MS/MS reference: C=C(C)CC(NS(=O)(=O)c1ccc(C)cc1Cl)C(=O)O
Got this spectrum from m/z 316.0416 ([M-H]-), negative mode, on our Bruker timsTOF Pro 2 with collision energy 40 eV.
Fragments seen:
Mz = [77.9655,98.9317,104.0510,125.0164,140.0277,168.0121,171.0112,188.9780,203.9893];
i = [16,8,7,7,16,11,3,19,100];
assignment = ["NO2S-","","","C7H6Cl-","","C7H6NO2S-","","C7H6ClO2S-","C7H7ClNO2S-"]
CCS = 169.2
